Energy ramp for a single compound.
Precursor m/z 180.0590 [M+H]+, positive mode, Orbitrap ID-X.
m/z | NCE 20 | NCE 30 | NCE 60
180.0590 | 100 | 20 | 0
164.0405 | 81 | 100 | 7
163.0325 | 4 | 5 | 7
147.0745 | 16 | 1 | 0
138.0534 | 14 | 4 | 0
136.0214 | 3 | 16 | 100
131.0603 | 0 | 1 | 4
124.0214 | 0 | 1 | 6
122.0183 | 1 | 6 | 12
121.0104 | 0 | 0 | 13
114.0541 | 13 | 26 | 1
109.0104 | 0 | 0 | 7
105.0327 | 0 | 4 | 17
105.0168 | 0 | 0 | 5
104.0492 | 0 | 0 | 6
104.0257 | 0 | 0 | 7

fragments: 164.0405 C8H8N2S+
formula: C8H9N3S
smiles: Cn1c(=NN)sc2ccccc21
name: Besthorn's hydrazone
